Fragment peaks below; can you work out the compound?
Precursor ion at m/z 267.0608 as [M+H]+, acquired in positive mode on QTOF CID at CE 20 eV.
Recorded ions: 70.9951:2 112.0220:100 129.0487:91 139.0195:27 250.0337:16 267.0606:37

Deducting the [M+H]+ adduct from the precursor gives 267.0608 - 1.0073 = 266.0535 Da.
Elemental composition C12H11FN2O2S (+3.7 ppm, RDBE 8), picked from 38 formulas within 10 ppm.
Sub-formulas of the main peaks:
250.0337 C12H9FNO2S+, loss of ammonia (H3N)
139.0195 C7H4FO2+, loss of C5H8N2S
129.0487 C5H9N2S+, loss of C7H3FO2
112.0220 C5H6NS+, loss of C7H6FNO2
Which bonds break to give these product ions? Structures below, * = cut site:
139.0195 *C(=O)c1c(O)cccc1F
129.0487 *NCc1csc(C)n1
112.0220 *Cc1csc(C)n1
These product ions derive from Cc1nc(CNC(=O)c2c(O)cccc2F)cs1, molecular formula C12H11FN2O2S.
